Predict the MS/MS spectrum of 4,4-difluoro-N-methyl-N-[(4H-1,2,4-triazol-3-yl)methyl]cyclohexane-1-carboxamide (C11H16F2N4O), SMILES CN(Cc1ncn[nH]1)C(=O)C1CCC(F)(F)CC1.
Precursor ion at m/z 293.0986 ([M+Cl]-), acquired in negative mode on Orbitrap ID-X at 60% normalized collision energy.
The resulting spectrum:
'41.998' '50' <CNO->;
'58.029' '129' <C2H4NO->;
'68.025' '150' <C2H2N3->;
'81.033' '35' <C3H3N3->;
'82.041' '28' <C3H4N3->;
'111.067' '999' <C4H7N4->;
'134.060' '283' <C8H8NO->;
'136.076' '528' <C8H10NO->;
'156.082' '749';
'176.089' '37';
'257.123' '27' <C11H15F2N4O->
